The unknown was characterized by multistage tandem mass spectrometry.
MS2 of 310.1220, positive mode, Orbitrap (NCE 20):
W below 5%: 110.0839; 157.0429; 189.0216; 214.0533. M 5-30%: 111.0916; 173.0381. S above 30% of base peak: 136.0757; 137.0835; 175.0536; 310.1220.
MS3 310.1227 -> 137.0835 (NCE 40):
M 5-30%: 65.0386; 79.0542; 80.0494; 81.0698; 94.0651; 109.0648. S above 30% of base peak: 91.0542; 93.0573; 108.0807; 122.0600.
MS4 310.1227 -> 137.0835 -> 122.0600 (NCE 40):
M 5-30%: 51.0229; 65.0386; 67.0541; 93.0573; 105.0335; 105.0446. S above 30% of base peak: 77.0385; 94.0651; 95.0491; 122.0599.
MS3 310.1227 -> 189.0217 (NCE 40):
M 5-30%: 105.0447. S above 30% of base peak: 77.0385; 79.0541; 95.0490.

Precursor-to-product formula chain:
C14H20N3O3S+ -(C6H9N2O2S)-> C8H11NO+ -(CH3)-> C7H8NO+
adduct	[M+H]+
formula	C14H19N3O3S
smiles	c1(NS(=O)(=O)c2c(C)nn(C)c2C)cc(CC)ccc1O
